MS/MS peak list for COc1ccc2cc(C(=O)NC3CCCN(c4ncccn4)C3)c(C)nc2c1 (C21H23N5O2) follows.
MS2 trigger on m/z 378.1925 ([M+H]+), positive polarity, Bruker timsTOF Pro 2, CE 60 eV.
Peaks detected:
large: m/z 172.0764 [C11H10NO+] 116.0510
medium: m/z 200.0719 [C12H10NO2+] 162.1035 [C9H12N3+] 157.0528 [C8H5N4+] 145.0654 141.0577 [C10H7N+] 134.0718 [C7H8N3+] 132.0455 129.0582 [C9H7N+] 117.0706 115.0545 108.0558 [C5H6N3+]
small: m/z 144.0816 [C10H10N+] 144.0449 131.0496
